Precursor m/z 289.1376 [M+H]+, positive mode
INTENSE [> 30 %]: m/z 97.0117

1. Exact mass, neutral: 288.1296
2. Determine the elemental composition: C16H20N2OS
3. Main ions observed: 97.0117 C5H5S+
4. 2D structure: CC(N)C(=O)N(CCc1ccccc1)Cc1cccs1
5. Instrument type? Bruker timsTOF Pro 2
6. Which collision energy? 60 eV
